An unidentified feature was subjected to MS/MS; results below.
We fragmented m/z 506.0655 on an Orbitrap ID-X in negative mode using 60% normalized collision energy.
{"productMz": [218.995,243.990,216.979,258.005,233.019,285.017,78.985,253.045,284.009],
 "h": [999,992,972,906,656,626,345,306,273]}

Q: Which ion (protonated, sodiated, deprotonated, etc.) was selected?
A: [M+Cl]-
Q: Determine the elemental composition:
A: C17H19F2N7O3S2
Q: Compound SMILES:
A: Cc1nc(NC(=O)NCCc2nnn(CCF)n2)sc1-c1ccc(S(C)(=O)=O)c(F)c1
Q: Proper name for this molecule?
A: NVP-QAV-572
